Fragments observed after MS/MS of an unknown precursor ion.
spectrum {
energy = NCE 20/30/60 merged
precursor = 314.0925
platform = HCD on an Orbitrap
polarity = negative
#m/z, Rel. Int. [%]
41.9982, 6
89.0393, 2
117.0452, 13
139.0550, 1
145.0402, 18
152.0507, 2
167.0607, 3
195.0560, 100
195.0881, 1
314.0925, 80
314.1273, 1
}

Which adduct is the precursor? [M-H]-. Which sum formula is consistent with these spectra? C19H13N3O2. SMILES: O=C(Nc1nnc(-c2ccccc2)o1)c1ccc2ccccc2c1.
